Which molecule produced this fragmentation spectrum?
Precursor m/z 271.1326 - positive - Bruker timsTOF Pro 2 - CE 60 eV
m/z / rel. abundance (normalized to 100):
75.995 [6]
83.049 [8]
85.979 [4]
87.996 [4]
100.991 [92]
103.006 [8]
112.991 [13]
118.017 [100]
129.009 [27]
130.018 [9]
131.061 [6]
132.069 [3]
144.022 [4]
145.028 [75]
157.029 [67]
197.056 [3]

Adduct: [M+H]+
Formula: C12H19ClN4O
Smiles: CC(C)C1OCCC1CNc1ncnc(N)c1Cl
